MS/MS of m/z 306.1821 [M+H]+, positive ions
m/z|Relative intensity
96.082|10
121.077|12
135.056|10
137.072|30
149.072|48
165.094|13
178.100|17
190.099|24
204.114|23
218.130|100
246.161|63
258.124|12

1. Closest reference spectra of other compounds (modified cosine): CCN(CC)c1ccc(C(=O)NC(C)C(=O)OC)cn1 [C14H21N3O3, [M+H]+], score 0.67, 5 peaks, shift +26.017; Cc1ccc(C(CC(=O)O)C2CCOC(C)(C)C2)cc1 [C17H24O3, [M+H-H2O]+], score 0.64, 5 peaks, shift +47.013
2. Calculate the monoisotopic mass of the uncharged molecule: 305.1739
3. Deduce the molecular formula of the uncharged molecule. C16H23N3O3
4. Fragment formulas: 246.161 C14H20N3O+, 218.130 C12H16N3O+, 204.114 C11H14N3O+, 190.099 C10H12N3O+, 178.100 C9H12N3O+, 149.072 C8H9N2O+, 137.072 C7H9N2O+, 121.077 C7H9N2+
5. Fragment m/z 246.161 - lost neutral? C2H4O2
6. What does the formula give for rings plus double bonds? 7
7. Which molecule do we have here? 1-(2-cyclopropyl-5-methoxy-6-methylpyrimidin-4-yl)-3-methylpiperidine-3-carboxylic acid
8. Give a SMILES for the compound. COc1c(C)nc(C2CC2)nc1N1CCCC(C)(C(=O)O)C1
9. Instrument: Bruker timsTOF Pro 2
10. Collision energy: 60 eV
11. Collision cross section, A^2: 170.3
